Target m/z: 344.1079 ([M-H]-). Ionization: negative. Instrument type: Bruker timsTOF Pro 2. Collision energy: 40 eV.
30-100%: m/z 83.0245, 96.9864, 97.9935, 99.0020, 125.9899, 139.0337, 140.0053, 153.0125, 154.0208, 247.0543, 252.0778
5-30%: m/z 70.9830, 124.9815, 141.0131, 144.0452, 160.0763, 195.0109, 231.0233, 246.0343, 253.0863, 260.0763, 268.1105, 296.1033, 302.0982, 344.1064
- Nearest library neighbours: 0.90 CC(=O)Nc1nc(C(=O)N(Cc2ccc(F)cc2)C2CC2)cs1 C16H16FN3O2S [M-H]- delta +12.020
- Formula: C17H19N3O3S
- What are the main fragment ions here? 247.0543 C12H11N2O2S-; 139.0337 C6H7N2S-; 125.9899 C4H2N2OS-
- Detected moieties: amide; methoxy; benzene ring; thiazole
- Translate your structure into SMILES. COc1ccc(CN(C(=O)c2csc(NC(C)=O)n2)C2CC2)cc1
- Annotated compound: N-cyclopropyl-2-acetamido-N-[(4-methoxyphenyl)methyl]-1,3-thiazole-4-carboxamide
